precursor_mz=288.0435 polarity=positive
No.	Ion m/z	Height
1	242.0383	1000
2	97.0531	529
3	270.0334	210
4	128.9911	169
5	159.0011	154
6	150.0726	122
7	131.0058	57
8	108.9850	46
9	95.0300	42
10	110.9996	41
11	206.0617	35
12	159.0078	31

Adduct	[M+H]+
Formula	C12H11ClFNO4
Neutral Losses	H2O (water) to 270.0334; CH2O2 (formic acid (or H2O + CO)) to 242.0383
Smiles	O=C(COc1ccc(F)cc1Cl)NC1(C(=O)O)CC1
Instrument	Bruker timsTOF Pro 2
Collision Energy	20/40/60 eV combined
Ccs	159.5
